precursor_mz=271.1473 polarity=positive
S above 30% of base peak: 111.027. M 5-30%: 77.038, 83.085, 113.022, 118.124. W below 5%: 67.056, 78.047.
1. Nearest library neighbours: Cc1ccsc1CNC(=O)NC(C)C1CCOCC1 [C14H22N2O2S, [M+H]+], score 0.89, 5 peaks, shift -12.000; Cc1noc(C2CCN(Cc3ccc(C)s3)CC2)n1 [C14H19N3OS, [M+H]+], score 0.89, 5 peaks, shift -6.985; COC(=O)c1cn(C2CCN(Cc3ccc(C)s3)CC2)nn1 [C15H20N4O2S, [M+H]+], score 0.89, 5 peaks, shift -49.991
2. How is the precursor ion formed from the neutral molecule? [M+H]+
3. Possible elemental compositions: C13H22N2O2S (-0.6 ppm), C8H23ClN6S (+2.5 ppm), C14H23O3P (+5.7 ppm), C18H19FO (-7.3 ppm); 19 CHNOPSFCl formulas within 10 ppm
4. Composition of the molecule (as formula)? C13H22N2O2S
5. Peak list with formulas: 118.124 C6H16NO+, 111.027 C6H7S+, 83.085 C6H11+
6. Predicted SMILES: Cc1ccsc1CNC(=O)NC(CO)CC(C)C
7. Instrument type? Bruker timsTOF Pro 2
8. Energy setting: 40 eV
9. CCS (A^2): 160.7
